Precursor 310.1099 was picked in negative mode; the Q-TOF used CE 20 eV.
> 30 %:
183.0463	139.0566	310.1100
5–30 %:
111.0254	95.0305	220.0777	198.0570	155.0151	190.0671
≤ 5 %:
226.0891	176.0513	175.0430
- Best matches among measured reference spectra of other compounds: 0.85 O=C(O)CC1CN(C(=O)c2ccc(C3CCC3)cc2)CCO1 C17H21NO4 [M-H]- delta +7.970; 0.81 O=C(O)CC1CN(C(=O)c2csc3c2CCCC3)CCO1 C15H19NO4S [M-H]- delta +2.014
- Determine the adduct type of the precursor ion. [M-H]-
- Chemical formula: C15H18FNO5
- Note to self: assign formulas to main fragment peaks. 220.0777 C12H11FNO2-; 198.0570 C9H9FNO3-; 139.0566 C8H8FO-; 111.0254 C6H4FO-; 95.0305 C6H4F-
- What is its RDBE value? 7
- What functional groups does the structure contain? carboxylic acid, amide, benzene ring, morpholine, aryl fluoride
- Translate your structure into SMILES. CCOc1c(F)cccc1C(=O)N1CCOC(CC(=O)O)C1
